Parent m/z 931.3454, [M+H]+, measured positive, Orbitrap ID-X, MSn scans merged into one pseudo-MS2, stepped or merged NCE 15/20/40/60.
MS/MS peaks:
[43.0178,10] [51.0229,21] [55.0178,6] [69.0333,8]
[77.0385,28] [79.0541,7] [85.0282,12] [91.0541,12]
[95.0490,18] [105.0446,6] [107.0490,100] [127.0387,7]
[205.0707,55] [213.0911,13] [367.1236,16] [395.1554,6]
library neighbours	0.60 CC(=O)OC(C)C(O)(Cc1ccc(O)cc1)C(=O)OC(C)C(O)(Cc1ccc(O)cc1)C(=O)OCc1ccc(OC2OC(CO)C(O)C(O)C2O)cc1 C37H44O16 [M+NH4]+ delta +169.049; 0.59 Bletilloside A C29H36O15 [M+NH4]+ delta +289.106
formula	C42H58O23
precursor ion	C42H59O23+
fragments	205.0707 C8H13O6+, 107.0490 C7H7O+, 85.0282 C4H5O2+, 77.0385 C6H5+, 51.0229 C4H3+
class	Organooxygen compounds
smiles	CC(=O)OCC1OC(OC(CC(=O)OCc2ccc(OC3OC(CO)C(O)C(O)C3O)cc2)(CC(C)C)C(=O)OCc2ccc(OC3OC(CO)C(O)C(O)C3O)cc2)C(O)C(O)C1O
name	Gymnoside III
main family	Orchidaceae
